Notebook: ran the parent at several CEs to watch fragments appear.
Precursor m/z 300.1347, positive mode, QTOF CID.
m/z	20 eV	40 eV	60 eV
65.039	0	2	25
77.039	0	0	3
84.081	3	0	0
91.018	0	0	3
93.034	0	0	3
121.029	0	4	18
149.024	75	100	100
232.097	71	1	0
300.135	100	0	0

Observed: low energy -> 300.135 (C16H18N3O3+) base peak; high energy -> 149.024 (C8H5O3+) base peak.
Precursor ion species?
[M+H]+
Assign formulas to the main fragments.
232.097 C13H14NO3+; 149.024 C8H5O3+; 121.029 C7H5O2+; 65.039 C5H5+
Which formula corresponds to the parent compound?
C16H17N3O3
Suggested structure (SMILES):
O=C(c1cccc2c1OCO2)N1CCCC(n2cccn2)C1
